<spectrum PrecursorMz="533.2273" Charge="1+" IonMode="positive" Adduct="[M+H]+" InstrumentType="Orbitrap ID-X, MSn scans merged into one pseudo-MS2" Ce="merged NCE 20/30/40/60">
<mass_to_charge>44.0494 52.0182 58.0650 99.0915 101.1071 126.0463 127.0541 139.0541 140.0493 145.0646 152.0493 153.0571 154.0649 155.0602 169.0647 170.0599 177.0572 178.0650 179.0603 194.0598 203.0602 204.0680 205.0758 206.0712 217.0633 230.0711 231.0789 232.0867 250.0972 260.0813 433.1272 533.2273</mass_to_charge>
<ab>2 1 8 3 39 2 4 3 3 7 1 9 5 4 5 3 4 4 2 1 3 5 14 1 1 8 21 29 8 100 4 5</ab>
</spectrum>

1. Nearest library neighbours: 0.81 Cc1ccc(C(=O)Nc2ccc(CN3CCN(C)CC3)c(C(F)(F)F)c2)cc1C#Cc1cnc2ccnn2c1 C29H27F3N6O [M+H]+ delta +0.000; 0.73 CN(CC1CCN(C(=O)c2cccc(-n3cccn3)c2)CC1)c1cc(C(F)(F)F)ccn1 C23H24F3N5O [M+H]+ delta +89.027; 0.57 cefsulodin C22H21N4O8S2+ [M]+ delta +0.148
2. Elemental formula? C29H27F3N6O
3. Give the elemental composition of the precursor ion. C29H28F3N6O+
4. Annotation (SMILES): n1cccc2ncc(C#Cc3cc(C(=O)Nc4ccc(CN5CCN(C)CC5)c(C(F)(F)F)c4)ccc3C)n12
5. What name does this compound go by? Ponatinib
